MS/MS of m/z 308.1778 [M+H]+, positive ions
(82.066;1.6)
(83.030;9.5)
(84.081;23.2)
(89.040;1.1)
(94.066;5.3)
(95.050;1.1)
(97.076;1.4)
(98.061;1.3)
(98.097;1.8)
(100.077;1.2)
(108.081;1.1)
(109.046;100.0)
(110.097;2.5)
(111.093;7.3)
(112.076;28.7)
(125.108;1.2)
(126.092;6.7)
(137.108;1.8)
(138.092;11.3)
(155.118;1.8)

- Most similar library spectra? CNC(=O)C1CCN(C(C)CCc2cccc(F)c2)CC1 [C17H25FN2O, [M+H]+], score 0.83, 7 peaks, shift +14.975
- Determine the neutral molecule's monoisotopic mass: 307.1696
- Which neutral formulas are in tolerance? C9H22FN9S (+0.8 ppm), C16H22FN3O2 (+3.0 ppm), C11H22F5N3O (+7.2 ppm), C9H19F2N9O (+8.0 ppm); 17 CHNOPSFCl formulas within 10 ppm
- So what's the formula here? C16H22FN3O2
- Which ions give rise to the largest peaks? 126.092 C7H12NO+, 112.076 C6H10NO+, 111.093 C6H11N2+, 109.046 C7H6F+, 84.081 C5H10N+
- Precursor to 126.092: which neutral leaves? C9H11FN2O
- Anything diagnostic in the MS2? 109.046 = fluorobenzyl; 84.081 = tetrahydropyridinium (piperidine type)
- Structure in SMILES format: NCCNC(=O)C1CCCN(C(=O)Cc2cccc(F)c2)C1
- Instrument: Bruker timsTOF Pro 2
- Collision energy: 60 eV
- Collision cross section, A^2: 164.6
